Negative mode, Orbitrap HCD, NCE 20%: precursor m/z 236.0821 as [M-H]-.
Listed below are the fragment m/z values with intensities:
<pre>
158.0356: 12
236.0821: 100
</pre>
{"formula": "C14H11N3O", "smiles": "O=C(Nc1cc2cc[nH]c2cn1)c1ccccc1", "name": "OAC1"}
